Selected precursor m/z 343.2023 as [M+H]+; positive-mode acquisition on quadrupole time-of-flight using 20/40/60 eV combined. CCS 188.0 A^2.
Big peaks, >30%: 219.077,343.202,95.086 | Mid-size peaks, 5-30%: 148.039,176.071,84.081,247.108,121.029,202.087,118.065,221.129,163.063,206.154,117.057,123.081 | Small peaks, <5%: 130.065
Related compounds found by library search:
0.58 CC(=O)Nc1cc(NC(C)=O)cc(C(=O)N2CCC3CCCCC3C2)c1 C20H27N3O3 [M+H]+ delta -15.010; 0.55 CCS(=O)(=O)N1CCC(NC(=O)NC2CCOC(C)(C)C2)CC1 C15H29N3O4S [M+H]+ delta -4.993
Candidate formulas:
C20H26N2O3 (+2.0 ppm), C13H31FN4OS2 (+7.9 ppm), C17H27F5O (-9.3 ppm); 40 CHNOPSFCl formulas within 10 ppm
Give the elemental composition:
C20H26N2O3
Annotated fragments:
219.077 C11H11N2O3+, 148.039 C8H6NO2+, 95.086 C7H11+
Identify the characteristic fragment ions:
84.081 = tetrahydropyridinium (piperidine type)
Report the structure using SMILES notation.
O=C(O)c1cccc(NC2CCN(C(=O)C(C3CC3)C3CC3)CC2)c1
